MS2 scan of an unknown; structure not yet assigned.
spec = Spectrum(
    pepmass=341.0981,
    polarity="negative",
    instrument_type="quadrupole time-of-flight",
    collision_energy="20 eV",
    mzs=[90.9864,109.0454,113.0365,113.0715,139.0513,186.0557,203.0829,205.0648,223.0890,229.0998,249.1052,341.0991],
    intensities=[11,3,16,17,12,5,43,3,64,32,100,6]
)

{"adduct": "[M-H]-", "formula": "C15H19FN2O4S", "smiles": "c1ccc(F)c(CC(=O)NC(C)C(=O)N2CCS(=O)(=O)CC2)c1", "name": "N-[1-(1,1-dioxo-1lambda6-thiomorpholin-4-yl)-1-oxopropan-2-yl]-2-(2-fluorophenyl)acetamide"}
